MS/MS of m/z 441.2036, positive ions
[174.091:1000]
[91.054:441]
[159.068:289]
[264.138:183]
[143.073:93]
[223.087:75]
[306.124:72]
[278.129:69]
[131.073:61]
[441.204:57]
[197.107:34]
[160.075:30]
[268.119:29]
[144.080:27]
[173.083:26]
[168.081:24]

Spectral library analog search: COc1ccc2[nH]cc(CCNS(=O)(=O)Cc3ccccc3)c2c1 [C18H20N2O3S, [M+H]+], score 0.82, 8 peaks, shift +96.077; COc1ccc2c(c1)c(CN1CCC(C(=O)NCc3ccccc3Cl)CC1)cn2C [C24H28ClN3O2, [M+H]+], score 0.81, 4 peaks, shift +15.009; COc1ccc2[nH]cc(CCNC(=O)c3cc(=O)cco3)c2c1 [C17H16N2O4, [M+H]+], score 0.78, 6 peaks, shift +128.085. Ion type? [M+H]+. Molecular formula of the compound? C25H24N6O2. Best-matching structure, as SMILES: n1nn(Cc2ccccc2)c(-n2cccc2)c1C(=O)NCCc1c[nH]c2ccc(OC)cc12. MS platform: Orbitrap ID-X. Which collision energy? stepped or merged NCE 20/30/60.
